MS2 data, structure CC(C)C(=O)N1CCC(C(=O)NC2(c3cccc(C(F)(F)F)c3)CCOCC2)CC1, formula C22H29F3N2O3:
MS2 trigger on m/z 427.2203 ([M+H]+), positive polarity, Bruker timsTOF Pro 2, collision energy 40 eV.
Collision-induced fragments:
mz,intensity,formula
112.076,999,C6H10NO+
199.073,922,C11H10F3+
129.102,649,C6H13N2O+
159.042,580,C8H6F3+
199.144,352,C10H19N2O2+
229.084,349,C12H12F3O+
173.058,285,C9H8F3+
185.057,226,C10H8F3+
191.066,140,C12H9F2+
211.074,106,C12H10F3+
185.062,57,
165.050,52,C10H7F2+
127.088,47,C6H11N2O+
171.042,45,C9H6F3+
179.067,45,C11H9F2+
201.093,33,
